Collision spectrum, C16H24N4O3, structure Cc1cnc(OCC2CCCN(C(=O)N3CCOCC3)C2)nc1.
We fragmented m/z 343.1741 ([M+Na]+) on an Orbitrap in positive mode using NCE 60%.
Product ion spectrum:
70.0289	20
114.0553	100
124.0763	5
211.1450	8
